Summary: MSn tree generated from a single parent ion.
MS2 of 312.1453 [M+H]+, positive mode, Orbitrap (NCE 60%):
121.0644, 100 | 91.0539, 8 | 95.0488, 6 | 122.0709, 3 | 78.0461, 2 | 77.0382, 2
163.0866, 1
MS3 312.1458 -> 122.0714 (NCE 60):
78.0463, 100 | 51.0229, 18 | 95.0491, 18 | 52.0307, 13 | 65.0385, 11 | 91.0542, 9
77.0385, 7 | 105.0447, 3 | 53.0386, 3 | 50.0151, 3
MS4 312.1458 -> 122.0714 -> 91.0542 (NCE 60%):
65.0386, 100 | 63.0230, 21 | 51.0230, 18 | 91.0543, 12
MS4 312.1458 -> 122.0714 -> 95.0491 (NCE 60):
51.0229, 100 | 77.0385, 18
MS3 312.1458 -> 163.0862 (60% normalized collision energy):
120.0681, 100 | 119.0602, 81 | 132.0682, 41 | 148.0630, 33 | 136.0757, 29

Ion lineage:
C16H18N5O2+ -(C10H10N2O2)-> C6H8N3+
C16H18N5O2+ -(C7H7N3O)-> C9H11N2O+
{"formula": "C16H17N5O2", "smiles": "COc1ccc(Cc2noc(C3CCc4ncnn4C3)n2)cc1"}
